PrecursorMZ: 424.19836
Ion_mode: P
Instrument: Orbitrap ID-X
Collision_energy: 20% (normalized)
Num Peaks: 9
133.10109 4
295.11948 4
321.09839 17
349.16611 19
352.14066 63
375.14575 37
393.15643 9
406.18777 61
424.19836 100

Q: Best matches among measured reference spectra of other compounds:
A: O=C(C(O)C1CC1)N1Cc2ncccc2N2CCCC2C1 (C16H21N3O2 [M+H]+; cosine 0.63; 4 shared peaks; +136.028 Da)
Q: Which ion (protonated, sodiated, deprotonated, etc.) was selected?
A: [M+H]+
Q: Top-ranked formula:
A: C22H25N5O4
Q: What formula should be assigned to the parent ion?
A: C22H26N5O4+
Q: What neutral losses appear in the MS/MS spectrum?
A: H2O (water) to 406.18777
Q: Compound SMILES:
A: CNC(=O)Nc1cc(Oc2cncc(C)c2)c(-c2ccc(OCC(C)(C)O)nc2)cn1
